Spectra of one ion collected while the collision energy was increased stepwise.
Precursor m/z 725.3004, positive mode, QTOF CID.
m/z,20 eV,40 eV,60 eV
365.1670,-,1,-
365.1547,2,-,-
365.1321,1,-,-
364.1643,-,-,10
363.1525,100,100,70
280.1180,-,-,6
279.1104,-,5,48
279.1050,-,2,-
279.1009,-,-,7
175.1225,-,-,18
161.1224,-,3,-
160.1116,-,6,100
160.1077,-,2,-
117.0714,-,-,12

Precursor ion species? [2M+H]+. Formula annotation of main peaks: 175.1225 C11H15N2+; 160.1116 C11H14N+; 117.0714 C9H9+. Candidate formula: C17H17F3N6. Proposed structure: c1(C(F)(F)F)cc(NC2CCN(C)C2c2ccccc2)n2ncnc2n1.
